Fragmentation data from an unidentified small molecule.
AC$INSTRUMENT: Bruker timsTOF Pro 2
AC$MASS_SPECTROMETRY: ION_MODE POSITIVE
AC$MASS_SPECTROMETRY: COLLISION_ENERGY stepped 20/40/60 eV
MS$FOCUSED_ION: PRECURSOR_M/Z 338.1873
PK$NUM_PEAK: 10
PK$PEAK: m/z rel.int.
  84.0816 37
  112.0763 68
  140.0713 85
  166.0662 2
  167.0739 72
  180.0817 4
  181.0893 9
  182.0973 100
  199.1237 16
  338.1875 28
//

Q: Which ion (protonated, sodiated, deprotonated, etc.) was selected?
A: [M+H]+
Q: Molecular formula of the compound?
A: C20H23N3O2
Q: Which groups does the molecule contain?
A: amide; lactam; benzene ring; pyridine
Q: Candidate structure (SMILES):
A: Cc1cccc(C(NC(=O)CN2CCCCC2=O)c2ccccn2)c1
Q: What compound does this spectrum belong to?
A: N-[(3-methylphenyl)(pyridin-2-yl)methyl]-2-(2-oxopiperidin-1-yl)acetamide
